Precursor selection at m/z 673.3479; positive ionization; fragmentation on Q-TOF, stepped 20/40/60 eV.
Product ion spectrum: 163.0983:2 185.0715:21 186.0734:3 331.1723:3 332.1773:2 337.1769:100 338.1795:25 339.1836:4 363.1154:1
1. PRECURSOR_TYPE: [2M+H]+
2. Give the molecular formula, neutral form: C18H20N6O
3. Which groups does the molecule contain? amide, benzene ring, pyrazole
4. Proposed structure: CCc1nnc2n1CCN(C(=O)c1ccc(-n3cc(C)cn3)cc1)C2
